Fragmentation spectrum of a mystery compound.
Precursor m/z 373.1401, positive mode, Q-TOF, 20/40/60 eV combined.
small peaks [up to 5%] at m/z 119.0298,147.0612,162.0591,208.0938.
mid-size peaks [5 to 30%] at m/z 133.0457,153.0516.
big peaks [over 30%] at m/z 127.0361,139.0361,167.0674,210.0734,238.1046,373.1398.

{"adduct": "[M+H]+", "formula": "C17H22F2N2O3S", "smiles": "O=C(NCCN1CCS(=O)(=O)CC1)C1(c2ccc(F)cc2F)CCC1"}
